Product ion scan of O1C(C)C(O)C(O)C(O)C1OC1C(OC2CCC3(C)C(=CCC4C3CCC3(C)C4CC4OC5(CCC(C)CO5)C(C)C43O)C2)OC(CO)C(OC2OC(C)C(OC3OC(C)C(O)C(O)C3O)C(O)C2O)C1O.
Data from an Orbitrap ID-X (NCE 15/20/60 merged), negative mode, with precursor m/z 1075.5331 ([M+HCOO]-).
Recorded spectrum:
1029.5248 998 C51H81O21-
113.0239 335 C5H5O3-
101.0240 335 C4H5O3-
89.0241 374 C3H5O3-
87.0085 222 C3H3O3-
85.0291 999 C4H5O2-
73.0291 428 C3H5O2-
71.0134 597 C3H3O2-
59.0134 247 C2H3O2-
